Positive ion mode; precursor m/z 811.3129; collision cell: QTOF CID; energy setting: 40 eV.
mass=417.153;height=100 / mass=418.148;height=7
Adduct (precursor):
[2M+Na]+
Give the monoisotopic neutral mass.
394.1617
Based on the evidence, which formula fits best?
C19H21F3N4O2
